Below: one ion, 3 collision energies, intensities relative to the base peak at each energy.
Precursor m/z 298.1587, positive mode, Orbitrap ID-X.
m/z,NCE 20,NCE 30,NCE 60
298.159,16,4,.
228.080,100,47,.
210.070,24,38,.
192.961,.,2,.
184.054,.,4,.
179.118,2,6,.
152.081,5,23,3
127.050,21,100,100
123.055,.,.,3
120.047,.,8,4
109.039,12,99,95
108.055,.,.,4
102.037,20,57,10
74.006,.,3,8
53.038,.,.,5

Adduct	[M+H]+
Formula	C14H23N3O2S
Smiles	Cc1cc(C(=O)N2CC[S+]([O-])CC2)n(C(CC)CC)n1
Name	4-[3-methyl-1-(pentan-3-yl)-1H-pyrazole-5-carbonyl]-1lambda4-thiomorpholin-1-one
